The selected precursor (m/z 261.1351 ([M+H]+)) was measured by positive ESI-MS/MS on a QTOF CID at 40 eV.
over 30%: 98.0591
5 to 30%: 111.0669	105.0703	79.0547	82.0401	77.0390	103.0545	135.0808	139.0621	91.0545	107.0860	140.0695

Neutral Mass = 260.1273
Precursor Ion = C13H17N4O2+
Fragments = 139.0621 C5H7N4O+, 135.0808 C9H11O+, 111.0669 C4H7N4+, 105.0703 C8H9+, 103.0545 C8H7+, 82.0401 C3H4N3+, 79.0547 C6H7+, 77.0390 C6H5+
Diagnostic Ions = 91.0545 = benzyl/tropylium; 77.0390 = phenyl
Formula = C13H16N4O2
Rdbe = 8
Groups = amide; benzene ring
Smiles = c1(NC(=O)COc2ccc(CC)cc2)n[nH]c(C)n1
